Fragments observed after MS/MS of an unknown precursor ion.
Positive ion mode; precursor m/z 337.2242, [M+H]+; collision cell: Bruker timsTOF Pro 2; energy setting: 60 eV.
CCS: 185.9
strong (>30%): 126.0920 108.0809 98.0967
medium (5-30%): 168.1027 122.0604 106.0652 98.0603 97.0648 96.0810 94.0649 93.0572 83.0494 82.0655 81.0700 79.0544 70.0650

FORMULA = C17H28N4O3
SMILES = CCCCc1nc(CN2CCC(C(O)C(=O)NC3CC3)CC2)no1
